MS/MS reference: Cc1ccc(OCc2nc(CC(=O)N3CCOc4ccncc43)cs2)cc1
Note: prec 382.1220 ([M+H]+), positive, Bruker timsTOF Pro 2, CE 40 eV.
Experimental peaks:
{95.0374/0.041 <C5H5NO+>, 111.0144/0.091 <C5H5NS+>, 135.0559/0.040 <C7H7N2O+>, 136.0636/0.055 <C7H8N2O+>, 137.0326/0.027, 137.0717/1.000 <C7H9N2O+>, 138.0011/0.022 <C6H4NOS+>, 139.0091/0.045 <C6H5NOS+>, 139.0455/0.027, 164.0171/0.038 <C8H6NOS+>, 165.0248/0.152 <C8H7NOS+>, 218.0639/0.050 <C12H12NOS+>, 246.0700/0.047 <C12H12N3OS+>, 274.0654/0.037 <C13H12N3O2S+>, 275.0729/0.231}
CCS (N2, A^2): 183.3
